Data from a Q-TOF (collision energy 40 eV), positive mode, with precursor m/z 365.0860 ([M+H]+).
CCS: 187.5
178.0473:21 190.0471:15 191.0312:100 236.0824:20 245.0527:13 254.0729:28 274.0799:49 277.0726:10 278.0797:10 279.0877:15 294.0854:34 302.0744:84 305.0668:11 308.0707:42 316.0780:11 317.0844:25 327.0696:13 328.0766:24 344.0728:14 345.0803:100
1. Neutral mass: 364.0783
2. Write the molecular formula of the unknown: C16H11F3N4O3
3. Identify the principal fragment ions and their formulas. 345.0803 C16H11F2N4O3+, 344.0728 C16H10F2N4O3+, 328.0766 C16H10F2N4O2+, 317.0844 C15H11F2N4O2+, 308.0707 C16H9FN4O2+, 305.0668 C16H9N4O3+, 279.0877 C15H11N4O2+
4. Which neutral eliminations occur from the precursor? FH (hydrogen fluoride) to 345.0803
5. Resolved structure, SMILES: Cn1c(=O)[nH]c(=O)c2nc(C=Cc3cccc(C(F)(F)F)c3)c(O)nc21
